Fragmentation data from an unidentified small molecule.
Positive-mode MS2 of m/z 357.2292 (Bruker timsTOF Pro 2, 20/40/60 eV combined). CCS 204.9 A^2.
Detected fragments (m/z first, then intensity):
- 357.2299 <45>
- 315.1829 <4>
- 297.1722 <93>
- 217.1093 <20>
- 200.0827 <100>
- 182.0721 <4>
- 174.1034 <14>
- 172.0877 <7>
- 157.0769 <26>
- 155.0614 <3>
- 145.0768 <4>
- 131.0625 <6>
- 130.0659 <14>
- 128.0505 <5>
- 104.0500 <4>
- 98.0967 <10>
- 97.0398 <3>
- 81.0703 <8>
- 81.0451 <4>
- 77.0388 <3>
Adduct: [M+H]+
Formula: C20H28N4O2
Smiles: Cc1nn(-c2ccccc2)cc1NC(=O)NC1CCC(OC(C)C)CC1
Name: 3-(3-methyl-1-phenyl-1H-pyrazol-4-yl)-1-[4-(propan-2-yloxy)cyclohexyl]urea
